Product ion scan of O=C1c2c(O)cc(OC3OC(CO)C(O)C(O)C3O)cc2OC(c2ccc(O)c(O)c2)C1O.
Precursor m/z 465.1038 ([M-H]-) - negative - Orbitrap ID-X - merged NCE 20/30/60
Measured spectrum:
   ProductMz  Intensity %
=========================
    125.0238           56
    151.0030           16
    153.0186           18
    177.0190            9
    178.9980           11
    275.0564           18
    285.0408           37
    303.0508          100
